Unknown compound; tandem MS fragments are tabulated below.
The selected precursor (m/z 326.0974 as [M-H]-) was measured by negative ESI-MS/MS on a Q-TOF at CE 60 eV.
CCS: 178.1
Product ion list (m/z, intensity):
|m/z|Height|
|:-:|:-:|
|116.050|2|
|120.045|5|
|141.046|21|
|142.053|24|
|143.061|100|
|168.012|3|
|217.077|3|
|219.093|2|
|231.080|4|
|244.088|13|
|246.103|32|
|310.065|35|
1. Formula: C17H17N3O2S
2. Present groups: aniline nitrogen, sulfonamide, benzene ring, pyridine
3. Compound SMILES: CN(C)c1cccc(S(=O)(=O)Nc2ccc3ncccc3c2)c1
4. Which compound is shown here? 3-(dimethylamino)-N-(quinolin-6-yl)benzene-1-sulfonamide
